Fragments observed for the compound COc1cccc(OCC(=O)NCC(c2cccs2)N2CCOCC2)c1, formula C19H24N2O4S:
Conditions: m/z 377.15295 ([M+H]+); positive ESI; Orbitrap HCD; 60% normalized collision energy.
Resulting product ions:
111.02585 <100> 125.05924 <61> 137.05931 <39> 109.06434 <34> 138.03676 <23> 95.04870 <21> 126.03671 <17> 97.01026 <16> 123.02585 <12> 77.03819 <10> 79.05384 <9> 107.04878 <9> 88.07532 <8> 135.05495 <8> 105.03305 <8> 99.02586 <6> 94.04103 <5> 92.02526 <5> 67.05387 <5> 94.06464 <4>
